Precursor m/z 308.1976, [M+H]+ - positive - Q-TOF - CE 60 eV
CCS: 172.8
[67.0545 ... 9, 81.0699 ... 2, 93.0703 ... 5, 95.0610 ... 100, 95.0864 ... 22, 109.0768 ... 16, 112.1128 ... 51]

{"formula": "C16H25N3O3", "smiles": "COC(=O)C1(NC(=O)CCc2ccnn2C)CCCCCC1"}
